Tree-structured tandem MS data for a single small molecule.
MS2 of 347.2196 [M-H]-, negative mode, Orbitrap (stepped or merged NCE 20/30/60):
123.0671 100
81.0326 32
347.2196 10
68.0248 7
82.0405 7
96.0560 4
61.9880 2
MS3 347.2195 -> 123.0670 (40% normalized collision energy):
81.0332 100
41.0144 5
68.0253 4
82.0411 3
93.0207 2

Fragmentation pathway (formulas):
C17H27N6O2- -(C12H20N2O2)-> C5H7N4-
FORMULA: C17H28N6O2
SMILES: O=C(NCC1(N2CCOCC2)CCCCC1)N1CCn2cnnc2C1
